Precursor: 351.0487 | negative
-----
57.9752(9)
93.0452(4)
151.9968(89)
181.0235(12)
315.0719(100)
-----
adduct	[M+Cl]-
formula	C15H13FN4OS
fragments	315.0719 C15H12FN4OS-; 181.0235 C8H6FN2S-; 151.9968 C7H3FNS-
rdbe	11
smiles	CN(CC(=O)Nc1cccnc1)c1nc2c(F)cccc2s1
instrument	Orbitrap ID-X
collision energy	merged NCE 20/60
